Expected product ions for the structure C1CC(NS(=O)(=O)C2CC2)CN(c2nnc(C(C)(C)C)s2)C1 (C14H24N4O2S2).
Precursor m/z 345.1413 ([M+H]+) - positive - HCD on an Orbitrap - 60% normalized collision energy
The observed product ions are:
Less abundant [5-30%]:
57.070 82.065 83.073 84.985 168.059 209.098 210.106 345.141
Abundant [above 30% of base peak]:
141.048 170.075 196.090 224.122
